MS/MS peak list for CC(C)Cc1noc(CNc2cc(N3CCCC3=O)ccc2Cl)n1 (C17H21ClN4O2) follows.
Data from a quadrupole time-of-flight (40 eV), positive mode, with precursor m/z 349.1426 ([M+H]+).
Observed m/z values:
- 140.0264=4
- 159.0929=2
- 187.0872=5
- 188.0940=4
- 195.0448=4
- 223.0638=100
